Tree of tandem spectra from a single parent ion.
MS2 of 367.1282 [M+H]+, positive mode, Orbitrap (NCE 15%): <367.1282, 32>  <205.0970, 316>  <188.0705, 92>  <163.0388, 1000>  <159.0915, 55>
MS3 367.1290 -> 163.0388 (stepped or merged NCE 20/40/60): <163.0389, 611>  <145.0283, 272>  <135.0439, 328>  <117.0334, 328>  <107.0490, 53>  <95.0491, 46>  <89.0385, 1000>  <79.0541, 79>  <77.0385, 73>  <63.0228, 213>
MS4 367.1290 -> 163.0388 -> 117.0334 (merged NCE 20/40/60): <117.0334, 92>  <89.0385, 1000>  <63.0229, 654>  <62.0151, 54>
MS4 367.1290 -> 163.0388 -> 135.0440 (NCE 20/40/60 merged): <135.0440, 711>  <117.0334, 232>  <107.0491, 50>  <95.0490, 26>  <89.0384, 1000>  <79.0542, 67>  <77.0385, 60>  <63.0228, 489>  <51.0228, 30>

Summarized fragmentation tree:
C20H19N2O5+ -(C11H12N2O2)-> C9H7O3+ -(CH2O2)-> C8H5O+
C20H19N2O5+ -(C11H12N2O2)-> C9H7O3+ -(CO)-> C8H7O2+
1. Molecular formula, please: C20H18N2O5
2. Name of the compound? N-Caffeoyltryptophan
3. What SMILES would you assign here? O=C(C=Cc1ccc(O)c(O)c1)NC(Cc1c[nH]c2ccccc12)C(=O)O
4. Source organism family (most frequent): Rubiaceae
